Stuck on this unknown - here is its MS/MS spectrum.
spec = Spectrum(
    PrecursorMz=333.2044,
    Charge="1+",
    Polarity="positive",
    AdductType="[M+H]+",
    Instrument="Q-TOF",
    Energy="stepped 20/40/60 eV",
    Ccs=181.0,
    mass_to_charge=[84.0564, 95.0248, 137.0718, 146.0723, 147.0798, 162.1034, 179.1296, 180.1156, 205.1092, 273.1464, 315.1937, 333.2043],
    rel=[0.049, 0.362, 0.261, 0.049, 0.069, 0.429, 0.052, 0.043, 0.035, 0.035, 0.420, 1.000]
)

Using [M+H]+, the arithmetic 333.2044 - 1.0073 gives 332.1971 Da for M.
Q: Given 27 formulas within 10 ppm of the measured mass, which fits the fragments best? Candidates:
C13H25FN6O3 -0.3 ppm, 72%
C14H29N4O3P -1.8 ppm, 72%
C16H24N6O2 +3.2 ppm, 100%
C17H33O2PS +9.7 ppm, 89%
m/z 179.1296 fits C16H24N6O2 (as C9H15N4+) and rules out C17H33O2PS.
best_formula=C16H24N6O2 ppm_error=+3.2 rdbe=8
Fragments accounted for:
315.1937 C16H23N6O+, loss of water (H2O)
179.1296 C9H15N4+, loss of C7H10N2O2
162.1034 C9H12N3+, loss of C7H13N3O2
146.0723 C8H8N3+, loss of C8H17N3O2
137.0718 C7H9N2O+, loss of C9H16N4O
95.0248 C4H3N2O+, loss of C12H22N4O
84.0564 C3H6N3+, loss of C13H19N3O2
Candidate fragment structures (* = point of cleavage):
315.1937 *C1CC(c2nncn2C)CC1CNC(=O)c1ccnn1CCC
179.1296 *NCC1CC(c2nncn2C)CC1*
162.1034 *CC1CC(c2nncn2C)CC1*
146.0723 *C1CC(c2nncn2C)CC1*
We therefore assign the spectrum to CCCn1nccc1C(=O)NCC1CC(c2nncn2C)CC1O, a compound of formula C16H24N6O2.
Other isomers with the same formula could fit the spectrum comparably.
